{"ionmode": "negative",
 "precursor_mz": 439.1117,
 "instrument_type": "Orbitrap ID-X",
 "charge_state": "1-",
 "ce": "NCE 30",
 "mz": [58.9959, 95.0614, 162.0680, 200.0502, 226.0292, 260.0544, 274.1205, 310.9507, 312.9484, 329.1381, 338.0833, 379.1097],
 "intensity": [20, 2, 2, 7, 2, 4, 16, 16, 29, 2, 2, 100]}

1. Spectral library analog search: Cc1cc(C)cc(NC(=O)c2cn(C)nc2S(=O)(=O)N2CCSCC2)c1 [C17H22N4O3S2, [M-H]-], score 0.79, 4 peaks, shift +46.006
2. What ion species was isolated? [M-H]-
3. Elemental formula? C18H24N4O5S2
4. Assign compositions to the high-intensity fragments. 379.1097 C16H19N4O5S-, 274.1205 C14H16N3O3-, 200.0502 C7H10N3O2S-, 58.9959 C2H3S-
5. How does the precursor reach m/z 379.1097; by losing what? C2H4S
6. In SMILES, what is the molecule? CCn1cc(C(=O)Nc2cc(OC)cc(OC)c2)c(S(=O)(=O)N2CCSCC2)n1
7. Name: N-(3,5-DIMETHOXYPHENYL)-1-ETHYL-3-(THIOMORPHOLINE-4-SULFONYL)-1H-PYRAZOLE-4-CARBOXAMIDE
